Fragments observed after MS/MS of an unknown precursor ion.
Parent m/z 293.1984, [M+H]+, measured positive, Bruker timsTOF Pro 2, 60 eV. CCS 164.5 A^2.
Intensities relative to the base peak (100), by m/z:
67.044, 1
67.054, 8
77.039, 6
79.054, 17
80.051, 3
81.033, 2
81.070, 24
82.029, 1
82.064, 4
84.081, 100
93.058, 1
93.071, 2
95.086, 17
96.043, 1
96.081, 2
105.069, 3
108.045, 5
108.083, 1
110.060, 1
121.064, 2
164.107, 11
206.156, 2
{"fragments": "164.107 C10H14NO+, 108.045 C6H6NO+, 95.086 C7H11+, 84.081 C5H10N+, 81.070 C6H9+, 79.054 C6H7+, 77.039 C6H5+, 67.054 C5H7+", "diagnostic_ions": "84.081 = tetrahydropyridinium (piperidine type)", "formula": "C15H24N4O2", "smiles": "O=C(CC1CCCCC1O)N1CCCC(n2ccnn2)C1", "name": "2-[(1S,2R)-2-hydroxycyclohexyl]-1-[3-(1H-1,2,3-triazol-1-yl)piperidin-1-yl]ethan-1-one"}
